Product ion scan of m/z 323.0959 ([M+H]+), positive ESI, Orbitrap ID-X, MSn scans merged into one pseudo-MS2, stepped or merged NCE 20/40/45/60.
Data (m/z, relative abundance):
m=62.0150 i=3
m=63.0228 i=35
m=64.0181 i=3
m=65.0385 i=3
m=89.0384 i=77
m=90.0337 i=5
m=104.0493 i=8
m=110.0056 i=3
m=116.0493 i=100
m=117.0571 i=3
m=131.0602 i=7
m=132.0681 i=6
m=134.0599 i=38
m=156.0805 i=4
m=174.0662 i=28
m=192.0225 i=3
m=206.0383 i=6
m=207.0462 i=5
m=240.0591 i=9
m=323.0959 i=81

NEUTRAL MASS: 322.0888
FRAGMENTS: 240.0591 C13H10N3S+, 207.0462 C9H9N3OS+, 206.0383 C9H8N3OS+, 116.0493 C8H6N+, 104.0493 C7H6N+, 89.0384 C7H5+
FORMULA: C17H14N4OS
RDBE: 13
SMILES: c1ccsc1-c1nn(Cc2ccccc2C#N)c(=O)n1C1CC1
